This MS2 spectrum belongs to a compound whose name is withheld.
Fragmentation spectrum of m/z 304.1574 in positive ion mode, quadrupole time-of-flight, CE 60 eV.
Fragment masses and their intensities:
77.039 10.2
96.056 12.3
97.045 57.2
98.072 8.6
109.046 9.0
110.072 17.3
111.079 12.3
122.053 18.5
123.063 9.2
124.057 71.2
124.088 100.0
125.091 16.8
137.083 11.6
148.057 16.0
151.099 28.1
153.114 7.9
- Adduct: [M+H]+
- MONOISOTOPIC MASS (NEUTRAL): 303.1495
- what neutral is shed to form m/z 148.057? C6H12N4O
- Which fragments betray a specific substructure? 109.046 = fluorobenzyl, 77.039 = phenyl
- Chemical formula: C15H18FN5O
- Top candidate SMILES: CCc1nnc2n1CCN(C(C(N)=O)c1ccc(F)cc1)C2
- Name: 2-{3-ethyl-5H,6H,7H,8H-[1,2,4]triazolo[4,3-a]pyrazin-7-yl}-2-(4-fluorophenyl)acetamide
